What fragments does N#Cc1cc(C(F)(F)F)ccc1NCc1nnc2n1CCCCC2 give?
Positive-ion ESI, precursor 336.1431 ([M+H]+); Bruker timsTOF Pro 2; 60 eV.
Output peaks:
- 69.070;12
- 82.053;12
- 83.048;25
- 96.056;100
- 96.081;49
- 122.072;65
- 134.071;11
- 136.088;41
- 138.103;38
- 150.103;91
- 172.037;12
- 199.048;39
